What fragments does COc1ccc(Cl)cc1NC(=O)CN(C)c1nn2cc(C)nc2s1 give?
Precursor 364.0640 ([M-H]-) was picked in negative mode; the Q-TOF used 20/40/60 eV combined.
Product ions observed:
167.9863 <1.000> "C7H3ClNO2-"
364.0639 <0.817> "C15H15ClN5O2S-"
112.0109 <0.783>
167.0023 <0.749>
252.0550 <0.514>
237.0309 <0.211>
140.9990 <0.195>
132.0092 <0.117> "C7H2NO2-"
127.0339 <0.114>
120.0443 <0.110> "C7H6NO-"
111.0027 <0.089>
165.9936 <0.065>
119.0368 <0.062>
236.0227 <0.058>
Ion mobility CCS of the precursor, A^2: 186.4
